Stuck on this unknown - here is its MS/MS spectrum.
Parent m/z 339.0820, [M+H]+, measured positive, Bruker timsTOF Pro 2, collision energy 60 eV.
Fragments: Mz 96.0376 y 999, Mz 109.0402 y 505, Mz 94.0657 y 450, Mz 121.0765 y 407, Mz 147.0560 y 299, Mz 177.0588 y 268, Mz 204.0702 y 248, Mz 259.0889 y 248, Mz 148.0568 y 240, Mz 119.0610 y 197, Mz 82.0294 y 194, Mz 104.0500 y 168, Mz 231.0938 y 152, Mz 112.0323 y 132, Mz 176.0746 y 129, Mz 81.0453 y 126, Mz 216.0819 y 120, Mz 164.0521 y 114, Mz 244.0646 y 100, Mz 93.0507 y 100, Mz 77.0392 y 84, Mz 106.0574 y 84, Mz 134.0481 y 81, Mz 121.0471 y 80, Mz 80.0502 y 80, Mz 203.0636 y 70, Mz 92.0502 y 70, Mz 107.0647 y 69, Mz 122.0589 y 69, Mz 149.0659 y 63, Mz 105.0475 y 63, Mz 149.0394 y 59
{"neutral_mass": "338.0737", "precursor_ion": "C15H16FN2O4S+", "fragments": "231.0938 C13H12FN2O+; 121.0765 C7H9N2+; 112.0323 C6H5FO+; 96.0376 C6H5F+", "formula": "C15H15FN2O4S", "rdbe": "9", "groups": "amide, benzene ring, pyridine, aryl fluoride", "smiles": "c1nc(Oc2ccc(F)cc2)ccc1NC(=O)C(C)S(C)(=O)=O"}
